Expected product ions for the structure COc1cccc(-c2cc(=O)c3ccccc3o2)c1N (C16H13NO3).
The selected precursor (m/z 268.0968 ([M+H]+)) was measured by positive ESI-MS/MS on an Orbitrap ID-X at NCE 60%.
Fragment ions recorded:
S (above 30% of base peak):
121.028 133.052
M (5-30%):
105.057 [C7H7N+] 148.075 236.071
W (below 5%):
65.038 117.057 134.059 225.079 [C14H11NO2+] 252.066
